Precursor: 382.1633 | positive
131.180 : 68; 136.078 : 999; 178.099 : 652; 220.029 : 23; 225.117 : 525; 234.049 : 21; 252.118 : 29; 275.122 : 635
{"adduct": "[M+H]+", "formula": "C18H19N7O3", "smiles": "C1CC(c2nccc(-c3cncnc3)n2)CCN1C(=O)C1CC(=O)NC(=O)N1", "instrument": "Bruker timsTOF Pro 2", "collision_energy": "stepped 20/40/60 eV", "ccs": "262.1"}
